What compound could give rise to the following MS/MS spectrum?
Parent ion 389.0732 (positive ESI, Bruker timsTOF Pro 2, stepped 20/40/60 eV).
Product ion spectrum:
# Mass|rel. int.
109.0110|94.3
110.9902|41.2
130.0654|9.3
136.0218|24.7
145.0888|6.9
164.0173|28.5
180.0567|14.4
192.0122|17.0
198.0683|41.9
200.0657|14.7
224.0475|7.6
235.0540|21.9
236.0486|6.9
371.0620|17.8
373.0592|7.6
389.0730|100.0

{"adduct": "[M+H]+", "formula": "C19H17ClN2O3S", "smiles": "O=C(Cc1coc(-c2cccs2)n1)N1CCOC(c2cccc(Cl)c2)C1", "name": "1-[2-(3-chlorophenyl)morpholin-4-yl]-2-[2-(thiophen-2-yl)-1,3-oxazol-4-yl]ethan-1-one"}
